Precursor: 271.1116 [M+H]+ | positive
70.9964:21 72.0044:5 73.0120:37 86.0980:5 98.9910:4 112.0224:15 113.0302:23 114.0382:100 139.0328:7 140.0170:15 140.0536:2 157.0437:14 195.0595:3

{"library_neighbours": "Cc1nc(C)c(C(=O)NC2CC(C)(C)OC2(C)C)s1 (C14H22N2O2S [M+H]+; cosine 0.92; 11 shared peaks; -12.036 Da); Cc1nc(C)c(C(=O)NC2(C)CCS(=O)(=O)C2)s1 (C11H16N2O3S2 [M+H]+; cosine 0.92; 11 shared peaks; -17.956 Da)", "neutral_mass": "270.1038", "formula": "C12H18N2O3S", "fragments": "157.0437 C6H9N2OS+; 140.0170 C6H6NOS+; 139.0328 C6H7N2S+; 114.0382 C5H8NS+; 113.0302 C5H7NS+; 112.0224 C5H6NS+; 86.0980 C5H12N+", "groups": "carboxylic acid; amide; thiazole", "smiles": "Cc1nc(C)c(C(=O)NC(C)(C(=O)O)C(C)C)s1", "instrument": "Bruker timsTOF Pro 2", "collision_energy": "60 eV", "ccs": "164.3"}
